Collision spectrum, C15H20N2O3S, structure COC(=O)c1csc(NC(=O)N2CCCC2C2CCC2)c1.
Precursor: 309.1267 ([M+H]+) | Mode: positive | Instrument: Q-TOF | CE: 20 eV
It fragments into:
**W (≤ 5 %)** 107.0864 [C8H11+], 134.0973 [C9H12N+]
**M (5–30 %)** 109.1020 [C8H13+], 124.1129 [C8H14N+], 309.1279 [C15H21N2O3S+]
**S (> 30 %)** 152.1077 [C9H14NO+]
